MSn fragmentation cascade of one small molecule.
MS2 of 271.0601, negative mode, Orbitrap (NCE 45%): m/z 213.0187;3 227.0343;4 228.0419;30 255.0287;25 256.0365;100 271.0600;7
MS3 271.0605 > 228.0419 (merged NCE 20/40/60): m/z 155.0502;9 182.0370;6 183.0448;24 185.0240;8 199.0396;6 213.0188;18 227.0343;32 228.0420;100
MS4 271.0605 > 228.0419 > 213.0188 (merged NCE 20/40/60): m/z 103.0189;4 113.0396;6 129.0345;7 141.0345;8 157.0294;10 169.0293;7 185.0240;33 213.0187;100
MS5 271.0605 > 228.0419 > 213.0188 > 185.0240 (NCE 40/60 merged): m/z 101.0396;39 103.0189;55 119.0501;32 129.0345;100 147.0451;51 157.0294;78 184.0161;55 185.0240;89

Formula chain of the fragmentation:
C15H11O5- -(C2H3O)-> C13H8O4- -(CH3)-> C12H5O4- -(CO)-> C11H5O3-
adduct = [M-H]-
formula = C15H12O5
smiles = COc1cc(O)c2c(=O)oc3cc(O)cc(C)c3c2c1
name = Alternariol monomethyl ether
